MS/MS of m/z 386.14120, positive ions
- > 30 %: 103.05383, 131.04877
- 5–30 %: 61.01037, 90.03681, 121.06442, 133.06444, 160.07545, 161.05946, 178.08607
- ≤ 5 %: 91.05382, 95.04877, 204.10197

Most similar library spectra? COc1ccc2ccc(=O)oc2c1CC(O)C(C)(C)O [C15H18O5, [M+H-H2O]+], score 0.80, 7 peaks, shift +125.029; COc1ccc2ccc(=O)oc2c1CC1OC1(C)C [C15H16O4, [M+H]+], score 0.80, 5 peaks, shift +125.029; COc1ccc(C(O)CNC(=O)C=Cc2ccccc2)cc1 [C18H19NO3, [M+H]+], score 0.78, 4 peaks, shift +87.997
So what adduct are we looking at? [M+H]+
Exact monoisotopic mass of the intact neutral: 385.1348
What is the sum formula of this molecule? C21H23NO4S
SMILES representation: COc1ccccc1CC(=O)N1CCSC(c2ccc3c(c2)OCO3)CC1
Which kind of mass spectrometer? Orbitrap ID-X
Energy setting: NCE 60%
